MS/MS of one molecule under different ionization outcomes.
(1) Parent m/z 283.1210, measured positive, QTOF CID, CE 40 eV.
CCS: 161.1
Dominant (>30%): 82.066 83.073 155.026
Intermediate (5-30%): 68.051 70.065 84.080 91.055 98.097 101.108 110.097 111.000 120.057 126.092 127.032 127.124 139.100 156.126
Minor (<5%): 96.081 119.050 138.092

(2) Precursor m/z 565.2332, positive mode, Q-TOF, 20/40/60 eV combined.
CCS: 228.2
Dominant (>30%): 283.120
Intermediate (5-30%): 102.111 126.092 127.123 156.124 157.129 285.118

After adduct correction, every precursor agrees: 282.1137 from 283.1210 as [M+H]+; 282.1130 from 565.2332 as [2M+H]+.
Q: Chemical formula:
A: C14H19ClN2O2
Q: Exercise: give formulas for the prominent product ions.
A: from the [2M+H]+ precursor, 283.120 C14H20ClN2O2+; 156.124 C8H16N2O+; 127.123 C7H15N2+; 126.092 C7H12NO+
Q: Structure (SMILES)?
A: CC(Oc1ccccc1Cl)C(=O)N1CCC(CN)C1
